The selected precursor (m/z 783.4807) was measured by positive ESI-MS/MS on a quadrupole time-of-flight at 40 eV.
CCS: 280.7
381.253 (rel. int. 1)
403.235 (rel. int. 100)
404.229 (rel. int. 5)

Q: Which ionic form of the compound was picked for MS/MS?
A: [2M+Na]+
Q: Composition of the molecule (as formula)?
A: C24H32N2O2
